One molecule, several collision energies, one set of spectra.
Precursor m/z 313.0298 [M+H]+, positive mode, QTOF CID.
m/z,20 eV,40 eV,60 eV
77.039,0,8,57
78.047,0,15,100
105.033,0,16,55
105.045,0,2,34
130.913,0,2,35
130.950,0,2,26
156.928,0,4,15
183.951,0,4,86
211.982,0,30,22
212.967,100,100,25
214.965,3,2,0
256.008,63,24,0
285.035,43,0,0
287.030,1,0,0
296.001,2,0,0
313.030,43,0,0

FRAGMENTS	285.035 C10H14BrN4O+; 256.008 C9H11BrN3O+; 212.967 C7H6BrN2O+; 211.982 C7H7BrN3+; 183.951 C5H3BrN3+; 105.045 C6H5N2+
FORMULA	C11H13BrN4O2
SMILES	O=C1CN(C(=O)c2[nH]nc(C3CC3)c2Br)CCN1
